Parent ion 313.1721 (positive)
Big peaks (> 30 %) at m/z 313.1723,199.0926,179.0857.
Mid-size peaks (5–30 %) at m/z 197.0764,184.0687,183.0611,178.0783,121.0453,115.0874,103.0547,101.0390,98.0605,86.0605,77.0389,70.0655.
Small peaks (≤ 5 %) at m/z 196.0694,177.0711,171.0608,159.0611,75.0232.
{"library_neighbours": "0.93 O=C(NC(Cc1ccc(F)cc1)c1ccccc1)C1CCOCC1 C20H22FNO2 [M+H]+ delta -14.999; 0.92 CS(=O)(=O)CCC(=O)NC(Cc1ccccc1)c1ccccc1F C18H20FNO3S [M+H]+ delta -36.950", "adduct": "[M+H]+", "formula": "C19H21FN2O", "diagnostic_ions": "77.0389 = phenyl; 70.0655 = pyrrolinium (proline/pyrrolidine immonium)", "smiles": "O=C(NC(Cc1ccccc1)c1ccccc1F)C1CCNC1", "instrument": "Bruker timsTOF Pro 2", "collision_energy": "20/40/60 eV combined", "ccs": "177.1"}
